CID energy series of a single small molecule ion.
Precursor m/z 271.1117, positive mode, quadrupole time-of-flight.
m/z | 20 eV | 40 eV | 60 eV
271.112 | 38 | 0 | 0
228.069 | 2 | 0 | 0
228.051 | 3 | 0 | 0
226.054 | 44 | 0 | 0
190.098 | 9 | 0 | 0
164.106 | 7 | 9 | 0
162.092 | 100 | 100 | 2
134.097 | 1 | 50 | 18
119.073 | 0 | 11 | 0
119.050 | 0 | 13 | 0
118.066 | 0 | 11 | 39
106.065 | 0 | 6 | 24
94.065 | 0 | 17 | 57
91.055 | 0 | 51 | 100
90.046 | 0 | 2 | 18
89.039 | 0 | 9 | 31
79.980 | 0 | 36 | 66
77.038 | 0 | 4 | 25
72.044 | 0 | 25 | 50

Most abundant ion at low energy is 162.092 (C10H12NO+); at high energy it is 91.055 (C7H7+).
{"adduct": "[M+H]+", "fragments": "226.054 C10H12NO3S+, 162.092 C10H12NO+, 134.097 C9H12N+, 119.073 C8H9N+, 119.050 C8H7O+, 118.066 C8H8N+, 91.055 C7H7+, 90.046 C7H6+", "formula": "C12H18N2O3S", "smiles": "CCNS(=O)(=O)c1ccc(CC(=O)N(C)C)cc1"}
